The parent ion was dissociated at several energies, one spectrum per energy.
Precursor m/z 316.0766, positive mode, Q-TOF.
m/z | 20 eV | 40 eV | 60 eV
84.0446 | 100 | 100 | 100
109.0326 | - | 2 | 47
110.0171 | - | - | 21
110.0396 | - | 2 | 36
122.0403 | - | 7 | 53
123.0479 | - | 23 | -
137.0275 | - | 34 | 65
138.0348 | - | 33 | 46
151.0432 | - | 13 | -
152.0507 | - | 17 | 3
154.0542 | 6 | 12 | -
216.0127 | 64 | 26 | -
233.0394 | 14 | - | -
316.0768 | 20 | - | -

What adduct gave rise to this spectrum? [M+H]+. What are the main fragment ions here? 233.0394 C8H10FN2O3S+, 216.0127 C8H7FNO3S+, 152.0507 C8H7FNO+, 138.0348 C7H5FNO+, 122.0403 C7H5FN+, 110.0396 C6H5FN+, 84.0446 C4H6NO+. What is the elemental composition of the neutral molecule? C12H14FN3O4S. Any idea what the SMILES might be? CS(=O)(=O)Nc1ccc(F)cc1C(=O)NC1CNC(=O)C1.
